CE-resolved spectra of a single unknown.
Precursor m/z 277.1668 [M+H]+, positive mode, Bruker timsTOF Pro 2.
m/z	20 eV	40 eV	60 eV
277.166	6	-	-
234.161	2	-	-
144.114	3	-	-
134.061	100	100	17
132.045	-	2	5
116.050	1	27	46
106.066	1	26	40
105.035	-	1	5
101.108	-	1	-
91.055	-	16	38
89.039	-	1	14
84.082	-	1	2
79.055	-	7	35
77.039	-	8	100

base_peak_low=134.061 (C8H8NO+); base_peak_high=77.039 (C6H5+)
Formula	C14H20N4O2
Smiles	CNc1ccccc1C(=O)N1CCC(NC(N)=O)CC1
